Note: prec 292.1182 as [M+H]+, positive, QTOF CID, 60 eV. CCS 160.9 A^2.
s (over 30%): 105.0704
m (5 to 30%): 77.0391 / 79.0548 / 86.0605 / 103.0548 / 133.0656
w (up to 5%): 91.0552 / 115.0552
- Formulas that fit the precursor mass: C15H17NO5 (+0.9 ppm), C8H17N7O3S (-1.5 ppm), C8H14F5N5O (-3.2 ppm), C10H17F4NO4 (+5.3 ppm); 27 CHNOPSFCl formulas within 10 ppm
- Neutral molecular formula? C15H17NO5
- MS2 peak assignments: 133.0656 C9H9O+, 105.0704 C8H9+, 103.0548 C8H7+, 86.0605 C4H8NO+, 79.0548 C6H7+, 77.0391 C6H5+
- Any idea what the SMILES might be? O=C(O)C1COCCN1C(=O)C1CCOc2ccccc21
